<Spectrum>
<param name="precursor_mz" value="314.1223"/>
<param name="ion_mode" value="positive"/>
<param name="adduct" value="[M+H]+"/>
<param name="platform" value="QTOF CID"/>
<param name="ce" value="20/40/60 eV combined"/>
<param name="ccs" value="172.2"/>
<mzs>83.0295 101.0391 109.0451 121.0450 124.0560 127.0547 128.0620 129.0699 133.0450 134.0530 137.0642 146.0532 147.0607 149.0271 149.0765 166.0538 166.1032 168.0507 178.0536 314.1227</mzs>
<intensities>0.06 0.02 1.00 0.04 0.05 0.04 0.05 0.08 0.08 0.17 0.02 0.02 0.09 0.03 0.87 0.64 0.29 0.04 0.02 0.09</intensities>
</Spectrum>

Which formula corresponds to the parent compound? C15H20FNO3S
SMILES: CCCS(=O)(=O)CC(=O)NCC1(c2cccc(F)c2)CC1
